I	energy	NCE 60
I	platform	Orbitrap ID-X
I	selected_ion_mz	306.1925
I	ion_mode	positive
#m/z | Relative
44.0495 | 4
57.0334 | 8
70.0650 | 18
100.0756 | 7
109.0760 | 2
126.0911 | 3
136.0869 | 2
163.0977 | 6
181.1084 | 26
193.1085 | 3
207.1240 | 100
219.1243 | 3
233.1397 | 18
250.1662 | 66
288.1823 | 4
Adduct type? [M+H]+
neutral_monoisotopic_mass: 305.1852
Molecular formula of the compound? C15H23N5O2
Detected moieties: amide; piperazine; morpholine
Propose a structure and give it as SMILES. CCC(=O)N1CCN(c2cc(N3CCOCC3)cnn2)CC1
